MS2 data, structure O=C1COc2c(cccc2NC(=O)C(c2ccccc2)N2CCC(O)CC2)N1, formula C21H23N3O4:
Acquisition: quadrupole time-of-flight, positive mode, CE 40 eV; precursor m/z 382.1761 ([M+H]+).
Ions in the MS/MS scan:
  (91.0550, 13)
  (102.0919, 2)
  (147.0560, 3)
  (175.0506, 13)
  (190.1232, 100)
  (203.0457, 44)
  (225.1028, 3)
  (253.0978, 26)
  (281.0930, 3)
